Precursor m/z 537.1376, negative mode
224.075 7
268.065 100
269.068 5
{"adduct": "[2M-H]-", "formula": "C12H15NO4S", "fragments": "268.065 C12H14NO4S-, 224.075 C11H14NO2S-", "groups": "carboxylic acid; sulfonamide; benzene ring; piperidine", "smiles": "O=C(O)C1CCCN(S(=O)(=O)c2ccccc2)C1", "instrument": "Bruker timsTOF Pro 2", "collision_energy": "20 eV", "ccs": "215.7"}
